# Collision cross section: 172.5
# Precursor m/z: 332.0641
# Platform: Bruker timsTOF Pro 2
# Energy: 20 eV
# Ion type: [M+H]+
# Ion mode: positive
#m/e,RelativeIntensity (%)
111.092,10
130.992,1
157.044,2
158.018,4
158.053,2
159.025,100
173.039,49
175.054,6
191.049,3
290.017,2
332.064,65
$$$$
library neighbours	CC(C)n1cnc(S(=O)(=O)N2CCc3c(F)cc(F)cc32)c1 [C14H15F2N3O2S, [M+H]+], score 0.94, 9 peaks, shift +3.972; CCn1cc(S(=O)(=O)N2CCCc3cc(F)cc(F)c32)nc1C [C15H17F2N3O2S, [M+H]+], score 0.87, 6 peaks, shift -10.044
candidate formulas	C8H10ClF4N7O (-1.0 ppm), C13H15ClFN3O2S (+3.2 ppm), C10H13N5O6S (-5.5 ppm), C8H16Cl2FN7S (+5.8 ppm), C12H23Cl2NOS2 (-9.0 ppm); 85 CHNOPSFCl formulas within 10 ppm
formula	C13H15ClFN3O2S
precursor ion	C13H16ClFN3O2S+
rdbe	7
groups	aniline nitrogen, sulfonamide, benzene ring, imidazole, aryl fluoride, aryl chloride
smiles	CC(C)n1cnc(S(=O)(=O)N(C)c2ccc(F)c(Cl)c2)c1
